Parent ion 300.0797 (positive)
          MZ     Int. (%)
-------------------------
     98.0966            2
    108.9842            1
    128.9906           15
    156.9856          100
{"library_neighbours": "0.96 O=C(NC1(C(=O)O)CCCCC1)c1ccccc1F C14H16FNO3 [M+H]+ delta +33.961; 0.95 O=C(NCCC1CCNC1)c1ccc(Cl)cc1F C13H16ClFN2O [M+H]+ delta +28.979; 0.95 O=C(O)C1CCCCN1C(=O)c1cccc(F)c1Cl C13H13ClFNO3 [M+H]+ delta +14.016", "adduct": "[M+H]+", "formula": "C14H15ClFNO3", "smiles": "O=C(NC1(C(=O)O)CCCCC1)c1cccc(F)c1Cl", "instrument": "Bruker timsTOF Pro 2", "collision_energy": "40 eV", "ccs": "159.1"}
